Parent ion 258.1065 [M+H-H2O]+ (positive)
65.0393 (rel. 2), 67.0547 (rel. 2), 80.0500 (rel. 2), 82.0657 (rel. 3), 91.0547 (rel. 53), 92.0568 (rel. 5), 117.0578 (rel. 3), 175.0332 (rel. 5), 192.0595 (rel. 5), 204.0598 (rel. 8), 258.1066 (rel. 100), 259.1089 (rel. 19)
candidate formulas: C14H17N3OS (+2.0 ppm), C6H13F4N7O (-7.2 ppm), C8H17ClF3N5 (-9.7 ppm); 25 CHNOPSFCl formulas within 10 ppm
formula: C14H17N3OS
diagnostic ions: 91.0547 = benzyl/tropylium
groups: alcohol; benzene ring
smiles: OC(CNc1nnc(Cc2ccccc2)s1)C1CC1
instrument: Bruker timsTOF Pro 2
collision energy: 20/40/60 eV combined
ccs: 158.9
